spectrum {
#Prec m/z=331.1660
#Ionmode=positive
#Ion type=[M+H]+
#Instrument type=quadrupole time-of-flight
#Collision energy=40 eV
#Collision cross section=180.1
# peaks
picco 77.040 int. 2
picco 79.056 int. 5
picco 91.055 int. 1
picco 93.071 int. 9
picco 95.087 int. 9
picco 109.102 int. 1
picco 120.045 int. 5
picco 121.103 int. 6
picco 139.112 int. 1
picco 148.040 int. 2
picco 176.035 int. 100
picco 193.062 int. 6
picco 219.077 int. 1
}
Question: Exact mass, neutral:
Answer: 330.1580
Question: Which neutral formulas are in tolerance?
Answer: C11H19F5N6 (-1.2 ppm), C18H22N2O4 (+2.3 ppm), C15H29ClF2OS (-2.6 ppm), C11H19FN8O3 (+7.0 ppm), C13H20F2N6O2 (-8.7 ppm); 48 CHNOPSFCl formulas within 10 ppm
Question: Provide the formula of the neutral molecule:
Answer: C18H22N2O4
Question: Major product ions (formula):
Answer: 193.062 C9H9N2O3+; 176.035 C9H6NO3+; 121.103 C9H13+; 95.087 C7H11+; 93.071 C7H9+
Question: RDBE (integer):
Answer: 9
Question: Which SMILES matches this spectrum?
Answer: Cn1c(=O)oc2c(C(=O)NC3CCOC4(CCCC4)C3)cccc21
